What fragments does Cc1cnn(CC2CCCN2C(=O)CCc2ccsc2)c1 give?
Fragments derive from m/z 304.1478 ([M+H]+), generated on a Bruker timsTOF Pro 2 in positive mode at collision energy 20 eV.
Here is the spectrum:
Mass	84.081	166.134	222.095	224.092	304.148
relative abundance	2	7	100	5	27
ann	C5H10N+	C9H16N3+	C12H16NOS+	-	C16H22N3OS+
Ion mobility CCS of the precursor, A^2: 167.9
